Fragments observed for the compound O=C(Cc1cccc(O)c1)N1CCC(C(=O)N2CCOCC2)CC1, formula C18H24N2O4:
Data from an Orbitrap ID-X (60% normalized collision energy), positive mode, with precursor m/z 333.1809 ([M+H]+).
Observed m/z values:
44.0493 ... 2 "C2H6N+"
55.0540 ... 6 "C4H7+"
56.0492 ... 14 "C3H6N+"
67.0539 ... 2 "C5H7+"
68.0492 ... 3 "C4H6N+"
70.0648 ... 2 "C4H8N+"
71.0852 ... 3 "C5H11+"
79.0539 ... 5 "C6H7+"
84.0804 ... 72 "C5H10N+"
88.0753 ... 21 "C4H10NO+"
94.0648 ... 8 "C6H8N+"
95.0488 ... 7 "C6H7O+"
107.0488 ... 92 "C7H7O+"
112.0753 ... 100 "C6H10NO+"
148.0753 ... 3 "C9H10NO+"
